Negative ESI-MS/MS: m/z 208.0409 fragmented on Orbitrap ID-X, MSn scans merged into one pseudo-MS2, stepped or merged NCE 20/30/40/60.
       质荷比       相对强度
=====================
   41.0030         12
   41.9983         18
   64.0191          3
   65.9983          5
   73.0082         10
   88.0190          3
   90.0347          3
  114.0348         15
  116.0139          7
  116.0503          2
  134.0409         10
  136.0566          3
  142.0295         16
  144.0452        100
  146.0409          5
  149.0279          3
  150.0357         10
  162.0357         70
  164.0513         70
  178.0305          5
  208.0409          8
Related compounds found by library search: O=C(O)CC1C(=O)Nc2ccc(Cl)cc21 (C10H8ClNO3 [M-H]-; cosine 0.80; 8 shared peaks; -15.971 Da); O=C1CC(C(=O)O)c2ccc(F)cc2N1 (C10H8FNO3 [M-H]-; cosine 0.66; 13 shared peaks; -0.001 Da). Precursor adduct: [M-H]-. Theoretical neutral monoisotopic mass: 209.0488. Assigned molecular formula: C10H8FNO3. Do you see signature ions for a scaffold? 41.9983 = cyanate. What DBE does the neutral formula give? 7. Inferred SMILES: O=C1CCc2cc(C(=O)O)c(F)cc2N1.
